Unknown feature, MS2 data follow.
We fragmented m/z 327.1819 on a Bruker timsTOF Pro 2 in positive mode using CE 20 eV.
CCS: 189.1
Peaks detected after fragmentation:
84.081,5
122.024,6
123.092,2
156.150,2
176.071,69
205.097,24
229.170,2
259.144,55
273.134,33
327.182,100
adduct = [M+H]+
neutral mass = 326.1743
precursor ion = C18H23N4O2+
fragments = 273.134 C14H17N4O2+; 259.144 C15H19N2O2+; 205.097 C11H13N2O2+; 176.071 C10H10NO2+; 122.024 C6H4NO2+
formula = C18H22N4O2
rdbe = 10
groups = amide; pyridine; piperidine; imidazole
name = 2-(cyclopropylmethoxy)-5-[3-(1H-imidazol-1-yl)piperidine-1-carbonyl]pyridine
smiles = C1(COc2ccc(C(=O)N3CCCC(n4ccnc4)C3)cn2)CC1
